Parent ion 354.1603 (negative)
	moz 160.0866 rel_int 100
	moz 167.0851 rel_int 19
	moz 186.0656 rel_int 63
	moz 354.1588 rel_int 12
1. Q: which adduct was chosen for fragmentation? [M-H]-
2. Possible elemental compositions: C23H21N3O (-2.5 ppm), C15H23ClFN7 (-3.3 ppm), C17H26ClF4N (-4.0 ppm); 21 CHNOPSFCl formulas within 5 ppm
3. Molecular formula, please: C23H21N3O
4. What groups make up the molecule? amide, benzene ring, imidazole
5. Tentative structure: N(CCc1nc2ccccc2[nH]1)C(=O)C(c1ccccc1)c1ccccc1
6. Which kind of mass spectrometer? Orbitrap ID-X
7. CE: NCE 20%
